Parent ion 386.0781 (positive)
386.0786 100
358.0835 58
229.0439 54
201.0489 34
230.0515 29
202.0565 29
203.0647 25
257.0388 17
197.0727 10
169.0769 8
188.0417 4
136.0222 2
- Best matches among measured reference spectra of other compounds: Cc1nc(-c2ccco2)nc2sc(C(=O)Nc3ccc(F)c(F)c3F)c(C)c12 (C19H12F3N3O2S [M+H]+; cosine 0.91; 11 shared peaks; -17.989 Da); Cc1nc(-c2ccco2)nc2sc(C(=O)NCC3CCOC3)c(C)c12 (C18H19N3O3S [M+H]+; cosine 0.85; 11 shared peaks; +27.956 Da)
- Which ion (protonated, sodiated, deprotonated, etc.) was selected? [M+H]+
- What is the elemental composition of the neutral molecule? C19H13F2N3O2S
- What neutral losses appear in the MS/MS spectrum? CO (carbon monoxide) to 358.0835
- Suggested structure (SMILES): Cc1nc(-c2ccco2)nc2sc(C(=O)Nc3ccc(F)cc3F)c(C)c12
- Instrument: Bruker timsTOF Pro 2
- Which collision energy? 40 eV
- CCS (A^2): 188.8
